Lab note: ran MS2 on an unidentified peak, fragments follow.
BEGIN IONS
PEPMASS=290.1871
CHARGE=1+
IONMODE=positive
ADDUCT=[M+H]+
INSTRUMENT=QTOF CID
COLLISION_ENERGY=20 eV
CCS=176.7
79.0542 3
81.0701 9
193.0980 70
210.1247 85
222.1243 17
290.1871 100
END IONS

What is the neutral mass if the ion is [M+H]+? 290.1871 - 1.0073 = 289.1798 Da.
Got 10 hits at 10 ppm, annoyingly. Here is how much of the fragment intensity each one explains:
C9H23N9S +0.4 ppm, 100%
C16H23N3O2 +2.8 ppm, 100%
C11H24ClN7 +5.7 ppm, 100%
Fragment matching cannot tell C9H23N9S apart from C16H23N3O2; the correct formula is C16H23N3O2 (+2.8 ppm, RDBE 7).
Fragment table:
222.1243 C11H16N3O2+, loss of C5H8
210.1247 C10H16N3O2+, loss of C6H8
193.0980 C10H13N2O2+, loss of C6H11N
81.0701 C6H9+, loss of C10H15N3O2
Substructures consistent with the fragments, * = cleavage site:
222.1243 *c1nnc(CCC(=O)N2CCC23CCC3)o1
210.1247 *N(*)C(=O)CCc1nnc(C2CCCC2)o1
193.0980 *C(=O)CCc1nnc(C2CCCC2)o1
81.0701 *CCC1(*)CCC1
Annotation: O=C(CCc1nnc(C2CCCC2)o1)N1CCC12CCC2, C16H23N3O2
